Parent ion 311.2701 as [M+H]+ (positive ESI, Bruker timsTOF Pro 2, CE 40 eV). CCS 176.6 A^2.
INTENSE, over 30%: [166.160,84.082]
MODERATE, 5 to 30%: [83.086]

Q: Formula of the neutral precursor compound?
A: C18H34N2O2
Q: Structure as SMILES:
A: CCOC1CC(O)(CNC2CCN(C3CCCCC3)CC2)C1
